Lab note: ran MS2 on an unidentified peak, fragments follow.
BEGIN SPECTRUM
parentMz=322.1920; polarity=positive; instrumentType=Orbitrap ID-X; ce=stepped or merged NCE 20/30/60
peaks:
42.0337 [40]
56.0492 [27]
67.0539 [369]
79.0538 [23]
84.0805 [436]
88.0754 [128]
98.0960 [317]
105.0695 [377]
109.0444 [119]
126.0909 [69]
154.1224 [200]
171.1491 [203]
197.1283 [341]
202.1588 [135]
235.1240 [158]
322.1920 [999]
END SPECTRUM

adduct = [M+H]+
formula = C17H24FN3O2
groups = tertiary amine, urea, benzene ring, morpholine, aryl fluoride
smiles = c1(CNC(=O)NCC2(N3CCOCC3)CCC2)ccc(F)cc1
